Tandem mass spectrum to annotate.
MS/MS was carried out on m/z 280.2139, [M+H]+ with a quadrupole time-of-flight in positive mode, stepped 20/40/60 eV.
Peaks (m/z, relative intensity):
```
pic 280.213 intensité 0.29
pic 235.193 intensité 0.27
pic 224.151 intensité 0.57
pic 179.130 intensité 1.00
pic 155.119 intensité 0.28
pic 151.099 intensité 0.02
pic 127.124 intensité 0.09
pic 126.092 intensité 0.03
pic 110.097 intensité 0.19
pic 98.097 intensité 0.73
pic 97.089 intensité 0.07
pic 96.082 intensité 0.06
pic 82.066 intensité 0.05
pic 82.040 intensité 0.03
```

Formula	C14H25N5O
Smiles	CC1(C(N)=O)CCCCN1Cc1ncnn1C(C)(C)C
